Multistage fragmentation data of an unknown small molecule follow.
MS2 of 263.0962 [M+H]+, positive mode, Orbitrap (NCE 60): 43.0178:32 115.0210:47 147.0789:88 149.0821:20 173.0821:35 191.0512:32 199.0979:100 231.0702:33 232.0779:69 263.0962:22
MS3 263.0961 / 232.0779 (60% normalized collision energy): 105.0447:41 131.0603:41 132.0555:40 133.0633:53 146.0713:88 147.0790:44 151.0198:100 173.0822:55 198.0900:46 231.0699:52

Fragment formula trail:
C12H15N4OS+, minus CH3O gives C11H12N4S+
{"formula": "C12H14N4OS", "class": "Pyrimidines and pyrimidine derivatives", "smiles": "CC1=C(CCO)SC2=Nc3nc(C)ncc3CN21", "name": "Thiochrome"}
